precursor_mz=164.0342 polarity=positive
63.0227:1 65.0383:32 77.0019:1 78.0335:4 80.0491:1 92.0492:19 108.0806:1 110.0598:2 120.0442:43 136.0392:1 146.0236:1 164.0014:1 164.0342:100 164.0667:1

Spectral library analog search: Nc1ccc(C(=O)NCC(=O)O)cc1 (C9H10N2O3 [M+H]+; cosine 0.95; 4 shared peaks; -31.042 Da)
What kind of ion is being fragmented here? [M+H]+
Formula: C8H5NO3
Resolved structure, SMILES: c1(C(=O)O)cc2cnccc2o1
Assigned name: Furo[3,2-c]pyridine-2-carboxylic acid
Which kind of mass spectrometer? Orbitrap ID-X
Collision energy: NCE 20/45/60 merged
